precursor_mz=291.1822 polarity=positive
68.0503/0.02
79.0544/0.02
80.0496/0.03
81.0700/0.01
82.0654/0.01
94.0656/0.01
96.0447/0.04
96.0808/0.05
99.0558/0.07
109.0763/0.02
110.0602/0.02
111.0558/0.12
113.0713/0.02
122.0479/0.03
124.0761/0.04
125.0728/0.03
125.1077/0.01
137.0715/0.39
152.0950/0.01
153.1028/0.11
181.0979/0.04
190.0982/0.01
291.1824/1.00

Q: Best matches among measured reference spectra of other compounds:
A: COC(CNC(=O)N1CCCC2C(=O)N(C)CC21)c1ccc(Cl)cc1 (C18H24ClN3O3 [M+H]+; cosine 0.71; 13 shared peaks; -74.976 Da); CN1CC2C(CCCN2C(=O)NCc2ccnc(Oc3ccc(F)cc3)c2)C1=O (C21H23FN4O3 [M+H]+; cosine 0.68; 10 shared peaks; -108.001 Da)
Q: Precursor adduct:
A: [M+H]+
Q: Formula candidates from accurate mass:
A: C15H22N4O2 (+2.2 ppm), C14H27ClN2O2 (-4.1 ppm), C10H22F4N4O (+6.7 ppm); 11 CHNOPSFCl formulas within 10 ppm
Q: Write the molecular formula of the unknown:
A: C15H22N4O2
Q: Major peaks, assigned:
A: 153.1028 C8H13N2O+, 137.0715 C7H9N2O+, 124.0761 C7H10NO+, 111.0558 C5H7N2O+, 96.0808 C6H10N+
Q: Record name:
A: (4aR,7aS)-6-methyl-1-(1,3,5-trimethyl-1H-pyrazole-4-carbonyl)-octahydro-1H-pyrrolo[3,4-b]pyridin-5-one
Q: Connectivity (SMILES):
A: Cc1nn(C)c(C)c1C(=O)N1CCCC2C(=O)N(C)CC21
Q: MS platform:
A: Bruker timsTOF Pro 2
Q: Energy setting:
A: 20/40/60 eV combined
Q: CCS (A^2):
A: 172.7
